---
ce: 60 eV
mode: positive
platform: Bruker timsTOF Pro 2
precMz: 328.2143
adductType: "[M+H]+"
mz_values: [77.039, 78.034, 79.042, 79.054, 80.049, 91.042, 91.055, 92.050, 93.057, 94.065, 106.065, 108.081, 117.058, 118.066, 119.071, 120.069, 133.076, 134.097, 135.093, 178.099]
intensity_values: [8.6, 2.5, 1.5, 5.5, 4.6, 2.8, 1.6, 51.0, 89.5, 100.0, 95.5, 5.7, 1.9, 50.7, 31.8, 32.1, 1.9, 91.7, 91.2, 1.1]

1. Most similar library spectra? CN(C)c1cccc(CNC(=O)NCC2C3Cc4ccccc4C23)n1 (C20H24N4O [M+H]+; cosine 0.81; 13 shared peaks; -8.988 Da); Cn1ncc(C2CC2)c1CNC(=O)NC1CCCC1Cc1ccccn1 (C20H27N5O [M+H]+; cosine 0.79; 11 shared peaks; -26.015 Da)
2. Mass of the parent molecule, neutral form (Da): 327.2059
3. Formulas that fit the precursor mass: C18H25N5O (+3.4 ppm), C10H29N7O3S (+5.4 ppm), C14H31ClFN3O2 (-5.7 ppm); 15 CHNOPSFCl formulas within 10 ppm
4. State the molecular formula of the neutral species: C18H25N5O
5. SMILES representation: CCCC(NC(=O)NCc1cccc(N(C)C)n1)c1ccccn1
6. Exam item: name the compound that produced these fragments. 3-{[6-(dimethylamino)pyridin-2-yl]methyl}-1-[1-(pyridin-2-yl)butyl]urea
